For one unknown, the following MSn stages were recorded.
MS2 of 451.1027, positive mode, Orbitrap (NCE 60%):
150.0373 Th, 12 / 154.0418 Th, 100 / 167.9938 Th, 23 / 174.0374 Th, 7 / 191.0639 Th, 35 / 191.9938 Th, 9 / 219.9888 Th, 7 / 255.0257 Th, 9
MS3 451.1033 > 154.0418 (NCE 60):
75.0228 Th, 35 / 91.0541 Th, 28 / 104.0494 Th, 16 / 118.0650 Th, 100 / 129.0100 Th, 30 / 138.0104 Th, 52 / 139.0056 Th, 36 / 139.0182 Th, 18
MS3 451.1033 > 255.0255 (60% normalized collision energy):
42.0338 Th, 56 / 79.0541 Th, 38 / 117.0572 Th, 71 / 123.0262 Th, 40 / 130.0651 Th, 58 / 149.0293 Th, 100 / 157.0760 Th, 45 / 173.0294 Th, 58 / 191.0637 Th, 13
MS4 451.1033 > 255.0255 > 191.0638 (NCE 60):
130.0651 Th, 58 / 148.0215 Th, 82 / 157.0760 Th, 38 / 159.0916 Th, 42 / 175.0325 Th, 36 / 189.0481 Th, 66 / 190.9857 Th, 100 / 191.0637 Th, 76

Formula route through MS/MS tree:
C20H24ClN4O2S2+ -(C12H15N3O2S2)-> C8H9ClN+
C20H24ClN4O2S2+ -(C10H13ClN2)-> C10H11N2O2S2+ -(O2S)-> C10H11N2S+
adduct: [M+H]+
formula: C20H23ClN4O2S2
class: Organoheterocyclic compounds > Diazinanes > Piperazines
smiles: Cc1cc(-c2c(C)sc(C)c2S(=O)(=O)N2CCN(c3cccc(Cl)c3)CC2)n[nH]1
name: 1-(3-CHLOROPHENYL)-4-{[2,5-DIMETHYL-4-(3-METHYL-1H-PYRAZOL-5-YL)THIOPHEN-3-YL]SULFONYL}PIPERAZINE
